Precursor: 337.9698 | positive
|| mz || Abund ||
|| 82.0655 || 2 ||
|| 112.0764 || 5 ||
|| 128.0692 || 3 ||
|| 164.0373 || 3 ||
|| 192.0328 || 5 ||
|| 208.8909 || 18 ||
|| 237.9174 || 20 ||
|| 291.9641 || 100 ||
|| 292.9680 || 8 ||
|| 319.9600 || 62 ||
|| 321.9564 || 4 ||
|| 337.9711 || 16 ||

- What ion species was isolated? [M+H]+
- Which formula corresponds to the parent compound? C10H12BrNO5S
- Elemental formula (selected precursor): C10H13BrNO5S+
- functional_groups: carboxylic acid; sulfonamide; piperidine; furan; aryl bromide
- Give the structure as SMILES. O=C(O)C1CCN(S(=O)(=O)c2ccc(Br)o2)CC1
- Instrument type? Bruker timsTOF Pro 2
- Energy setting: 20 eV
- CCS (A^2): 160.1
